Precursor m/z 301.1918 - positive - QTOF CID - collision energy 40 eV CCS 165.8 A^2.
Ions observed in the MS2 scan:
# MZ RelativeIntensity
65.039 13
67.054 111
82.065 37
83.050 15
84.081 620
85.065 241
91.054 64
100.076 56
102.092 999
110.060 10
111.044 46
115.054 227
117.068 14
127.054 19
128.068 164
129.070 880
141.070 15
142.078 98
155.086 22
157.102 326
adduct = [M+H]+
neutral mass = 300.1838
precursor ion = C18H25N2O2+
fragments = 157.102 C12H13+; 129.070 C10H9+; 102.092 C5H12NO+; 85.065 C5H9O+; 84.081 C5H10N+
diagnostic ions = 91.054 = benzyl/tropylium
formula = C18H24N2O2
rdbe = 8
groups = alcohol; urea; benzene ring; pyrrolidine
smiles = c1cccc2c1CCC21CC1CNC(=O)N1CCCC1CO
